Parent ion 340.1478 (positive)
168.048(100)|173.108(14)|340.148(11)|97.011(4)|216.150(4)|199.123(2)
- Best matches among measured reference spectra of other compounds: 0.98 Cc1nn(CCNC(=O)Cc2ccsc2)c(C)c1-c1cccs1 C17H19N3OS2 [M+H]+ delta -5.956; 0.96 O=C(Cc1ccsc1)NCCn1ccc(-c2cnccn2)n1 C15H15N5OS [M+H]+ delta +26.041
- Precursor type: [M+H]+
- Chemical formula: C19H21N3OS
- Substructure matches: amide, benzene ring, thiophene, pyrazole
- Which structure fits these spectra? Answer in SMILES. Cc1nn(CCNC(=O)Cc2cccs2)c(C)c1-c1ccccc1
- Instrument: Orbitrap ID-X
- CE: NCE 30%
